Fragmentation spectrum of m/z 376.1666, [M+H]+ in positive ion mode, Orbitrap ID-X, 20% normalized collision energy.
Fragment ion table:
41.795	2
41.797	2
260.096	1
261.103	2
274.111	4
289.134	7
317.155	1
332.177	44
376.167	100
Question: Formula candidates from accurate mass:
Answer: C19H22FN3O4 (-0.3 ppm), C22H21N3O3 (+2.8 ppm), C18H25F3NO2P (+4.9 ppm); 44 CHNOPSFCl formulas within 5 ppm
Question: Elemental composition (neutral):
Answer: C19H22FN3O4
Question: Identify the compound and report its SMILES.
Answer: COc1c(N2CCNC(C)C2)c(F)cc2c(=O)c(C(=O)O)cn(C3CC3)c12
Question: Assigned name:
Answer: Gatifloxacin
